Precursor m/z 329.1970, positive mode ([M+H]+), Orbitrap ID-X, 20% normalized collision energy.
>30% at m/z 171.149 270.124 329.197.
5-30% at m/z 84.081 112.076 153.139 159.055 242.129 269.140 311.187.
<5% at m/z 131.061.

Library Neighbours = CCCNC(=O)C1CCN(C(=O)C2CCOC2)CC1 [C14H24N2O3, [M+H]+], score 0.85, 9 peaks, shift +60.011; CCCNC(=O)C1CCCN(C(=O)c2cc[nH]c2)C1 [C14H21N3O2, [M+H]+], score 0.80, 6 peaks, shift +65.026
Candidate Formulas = C18H24N4O2 (-0.6 ppm), C10H28N6O4S (+1.4 ppm), C10H26ClFN8O (-1.5 ppm), C12H30Cl2N6 (-3.6 ppm); 16 CHNOPSFCl formulas within 5 ppm
Formula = C18H24N4O2
Fragments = 311.187 C18H23N4O+, 270.124 C15H16N3O2+, 269.140 C15H17N4O+, 242.129 C14H16N3O+, 171.149 C9H19N2O+, 159.055 C9H7N2O+, 153.139 C9H17N2+, 112.076 C6H10NO+
Diagnostic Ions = 84.081 = tetrahydropyridinium (piperidine type)
Smiles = CCCNC(=O)C1CCCN(C(=O)Cc2ccc3cn[nH]c3c2)C1
